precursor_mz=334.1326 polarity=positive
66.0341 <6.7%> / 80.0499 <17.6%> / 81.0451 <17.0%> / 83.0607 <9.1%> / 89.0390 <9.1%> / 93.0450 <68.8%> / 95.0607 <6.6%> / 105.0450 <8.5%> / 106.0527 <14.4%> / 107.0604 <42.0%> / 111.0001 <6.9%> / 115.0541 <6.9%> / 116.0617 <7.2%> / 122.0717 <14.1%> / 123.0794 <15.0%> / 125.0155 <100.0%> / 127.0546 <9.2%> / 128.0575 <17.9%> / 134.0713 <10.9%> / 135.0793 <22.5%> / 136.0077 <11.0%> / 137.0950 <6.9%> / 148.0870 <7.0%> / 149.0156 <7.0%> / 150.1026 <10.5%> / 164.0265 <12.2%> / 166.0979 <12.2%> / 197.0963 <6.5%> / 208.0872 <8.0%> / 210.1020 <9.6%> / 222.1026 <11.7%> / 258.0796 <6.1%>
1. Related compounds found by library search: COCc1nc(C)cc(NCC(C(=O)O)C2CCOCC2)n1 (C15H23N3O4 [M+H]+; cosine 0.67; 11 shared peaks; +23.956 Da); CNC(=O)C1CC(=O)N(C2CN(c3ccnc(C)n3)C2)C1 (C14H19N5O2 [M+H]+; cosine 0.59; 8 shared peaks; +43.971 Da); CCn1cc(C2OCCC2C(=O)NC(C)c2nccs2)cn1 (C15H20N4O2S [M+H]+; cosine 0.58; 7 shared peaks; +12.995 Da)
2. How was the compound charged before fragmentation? [M+H]+
3. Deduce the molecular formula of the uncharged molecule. C17H20ClN3O2
4. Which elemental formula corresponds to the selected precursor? C17H21ClN3O2+
5. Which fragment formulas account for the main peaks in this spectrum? 125.0155 C7H6Cl+, 107.0604 C6H7N2+, 93.0450 C5H5N2+
6. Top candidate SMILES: COCc1nc(C)cc(N2CCC(O)C2c2ccc(Cl)cc2)n1
7. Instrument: Bruker timsTOF Pro 2
8. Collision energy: 60 eV
9. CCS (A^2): 180.6
